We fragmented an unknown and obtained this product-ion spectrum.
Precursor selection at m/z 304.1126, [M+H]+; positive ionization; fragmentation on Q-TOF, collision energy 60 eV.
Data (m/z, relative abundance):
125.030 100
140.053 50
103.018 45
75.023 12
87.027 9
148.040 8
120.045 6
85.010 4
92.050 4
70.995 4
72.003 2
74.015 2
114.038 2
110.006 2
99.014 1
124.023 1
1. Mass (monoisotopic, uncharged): 303.1041
2. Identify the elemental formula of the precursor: C15H18N3O2S+
3. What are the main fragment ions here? 148.040 C8H6NO2+; 140.053 C7H10NS+; 125.030 C6H7NS+; 120.045 C7H6NO+; 103.018 C7H3O+; 92.050 C6H6N+; 75.023 C6H3+
4. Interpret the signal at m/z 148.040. C8H6NO2+
5. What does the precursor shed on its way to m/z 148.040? C7H12N2S
6. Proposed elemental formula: C15H17N3O2S
7. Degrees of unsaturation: 9
8. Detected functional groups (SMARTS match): amide, benzene ring, thiazole
9. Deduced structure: c1cc(C(=O)NC(C)c2nc(CC)cs2)ccc1C(N)=O
10. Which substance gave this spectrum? N1-[1-(4-ethyl-1,3-thiazol-2-yl)ethyl]benzene-1,4-dicarboxamide
